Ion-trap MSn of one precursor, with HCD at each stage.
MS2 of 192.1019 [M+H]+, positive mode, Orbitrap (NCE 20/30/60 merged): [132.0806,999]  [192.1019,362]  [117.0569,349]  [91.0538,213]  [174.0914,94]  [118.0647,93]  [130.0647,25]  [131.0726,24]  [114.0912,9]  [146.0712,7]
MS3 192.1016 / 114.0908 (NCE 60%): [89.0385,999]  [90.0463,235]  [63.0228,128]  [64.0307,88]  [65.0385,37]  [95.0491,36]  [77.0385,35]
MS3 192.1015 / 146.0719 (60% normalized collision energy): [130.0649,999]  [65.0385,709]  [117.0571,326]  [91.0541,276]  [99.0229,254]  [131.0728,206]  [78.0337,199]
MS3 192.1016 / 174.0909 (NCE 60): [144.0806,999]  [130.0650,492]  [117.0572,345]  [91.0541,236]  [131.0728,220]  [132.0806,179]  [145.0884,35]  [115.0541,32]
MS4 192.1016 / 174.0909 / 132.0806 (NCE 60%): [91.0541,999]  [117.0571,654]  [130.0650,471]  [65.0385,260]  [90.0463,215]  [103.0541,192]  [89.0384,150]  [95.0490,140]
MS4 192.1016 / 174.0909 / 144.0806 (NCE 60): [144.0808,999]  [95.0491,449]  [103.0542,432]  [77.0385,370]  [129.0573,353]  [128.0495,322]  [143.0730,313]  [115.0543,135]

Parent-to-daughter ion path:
C11H14NO2+, minus CH4NO gives C10H10O+
C11H14NO2+, minus H2O gives C11H12NO+, minus C2H2O gives C9H10N+
C11H14NO2+, minus H2O gives C11H12NO+, minus CH2O gives C10H10N+
- So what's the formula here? C11H13NO2
- Report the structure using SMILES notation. CN1CC(CC(=O)O)c2ccccc21
